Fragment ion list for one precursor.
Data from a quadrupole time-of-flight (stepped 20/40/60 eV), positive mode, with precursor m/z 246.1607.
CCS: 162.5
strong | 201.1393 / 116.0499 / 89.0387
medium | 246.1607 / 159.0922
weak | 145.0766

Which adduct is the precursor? [M+H]+
What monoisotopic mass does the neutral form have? 245.1528
Give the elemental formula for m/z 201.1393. C13H17N2+
Neutral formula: C14H19N3O
Rings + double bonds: 7
What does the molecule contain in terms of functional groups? amide, tertiary amine, nitrile, benzene ring
Q: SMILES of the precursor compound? CCCCN(CC(N)=O)Cc1ccc(C#N)cc1
